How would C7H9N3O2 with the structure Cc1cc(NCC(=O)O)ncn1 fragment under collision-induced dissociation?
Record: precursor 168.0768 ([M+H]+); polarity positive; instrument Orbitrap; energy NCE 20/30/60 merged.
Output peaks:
{"mass_to_charge": [122.0710, 168.0767, 54.0336, 95.0600, 42.0337, 94.0522, 68.0491],
 "I": [1000, 551, 149, 108, 77, 34, 25],
 "annotation": ["C6H8N3+", "C7H10N3O2+", "", "C5H7N2+", "C2H4N+", "C5H6N2+", ""]}
